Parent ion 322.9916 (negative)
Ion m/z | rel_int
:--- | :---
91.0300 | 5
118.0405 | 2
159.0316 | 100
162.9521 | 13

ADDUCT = [M-H]-
FORMULA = C13H7Cl2FN4O
FRAGMENTS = 162.9521 C6H2Cl2F-; 159.0316 C7H3N4O-
RDBE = 11
GROUPS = amide, benzene ring, pyridine, aryl fluoride, aryl chloride
SMILES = O=C(Nc1nnc2ccccn12)c1cc(F)c(Cl)cc1Cl
NAME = 2,4-dichloro-5-fluoro-N-{[1,2,4]triazolo[4,3-a]pyridin-3-yl}benzamide
INSTRUMENT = Bruker timsTOF Pro 2
COLLISION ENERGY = 40 eV
CCS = 167.2
